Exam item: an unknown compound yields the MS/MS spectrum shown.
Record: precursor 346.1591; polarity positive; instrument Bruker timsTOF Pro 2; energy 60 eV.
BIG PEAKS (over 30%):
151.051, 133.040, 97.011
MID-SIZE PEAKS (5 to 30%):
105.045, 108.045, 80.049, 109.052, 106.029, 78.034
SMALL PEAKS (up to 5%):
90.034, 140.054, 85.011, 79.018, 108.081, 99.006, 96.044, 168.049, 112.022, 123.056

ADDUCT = [M+H]+
PRECURSOR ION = C18H24N3O2S+
FORMULA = C18H23N3O2S
RDBE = 9
GROUPS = urea, pyridine, thiophene
SMILES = CCN(Cc1cccs1)C(=O)NCc1ccc(OCC2CC2)nc1
